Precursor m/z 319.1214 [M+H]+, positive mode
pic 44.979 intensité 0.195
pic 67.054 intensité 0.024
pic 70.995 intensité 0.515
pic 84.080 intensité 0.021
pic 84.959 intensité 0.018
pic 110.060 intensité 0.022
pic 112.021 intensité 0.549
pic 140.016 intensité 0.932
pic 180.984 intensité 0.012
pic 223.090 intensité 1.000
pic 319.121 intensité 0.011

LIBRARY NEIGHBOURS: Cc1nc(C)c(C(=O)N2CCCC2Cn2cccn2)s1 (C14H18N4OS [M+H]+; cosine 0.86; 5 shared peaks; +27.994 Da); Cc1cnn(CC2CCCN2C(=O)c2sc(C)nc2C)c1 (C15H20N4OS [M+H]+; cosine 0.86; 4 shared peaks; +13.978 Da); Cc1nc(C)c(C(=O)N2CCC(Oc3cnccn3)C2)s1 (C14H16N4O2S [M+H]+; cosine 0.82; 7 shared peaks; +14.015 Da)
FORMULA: C15H18N4O2S
FRAGMENTS: 223.090 C11H15N2OS+; 140.016 C6H6NOS+; 112.021 C5H6NS+
SMILES: Cc1nc(C)c(C(=O)N2CCCC(Oc3cccnn3)C2)s1
INSTRUMENT: Orbitrap ID-X, MSn scans merged into one pseudo-MS2
COLLISION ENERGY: merged NCE 15/20/40/60
